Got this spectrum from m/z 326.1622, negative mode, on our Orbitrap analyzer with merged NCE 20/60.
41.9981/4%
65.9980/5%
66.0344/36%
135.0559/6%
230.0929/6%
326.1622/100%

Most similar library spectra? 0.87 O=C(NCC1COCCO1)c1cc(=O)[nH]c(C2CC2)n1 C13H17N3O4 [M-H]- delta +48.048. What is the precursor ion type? [M-H]-. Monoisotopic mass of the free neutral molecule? 327.1695. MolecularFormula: C17H21N5O2. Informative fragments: 41.9981 = cyanate. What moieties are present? amide, pyrrolidine, pyrazole, pyrimidine. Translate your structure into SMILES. Cn1cc(CC2CCN(C(=O)c3cc(=O)[nH]c(C4CC4)n3)C2)cn1.
